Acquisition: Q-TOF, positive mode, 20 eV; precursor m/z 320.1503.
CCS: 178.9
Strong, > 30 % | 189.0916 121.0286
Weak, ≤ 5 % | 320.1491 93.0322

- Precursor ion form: [M+H]+
- Suggest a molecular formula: C17H21NO5
- Top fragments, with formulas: 189.0916 C12H13O2+; 121.0286 C7H5O2+
- Equivalents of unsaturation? 8
- Any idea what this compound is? 4-{3-[(3-methylbut-2-en-1-yl)oxy]benzoyl}morpholine-3-carboxylic acid
- What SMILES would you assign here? c1(OCC=C(C)C)cccc(C(=O)N2CCOCC2C(=O)O)c1
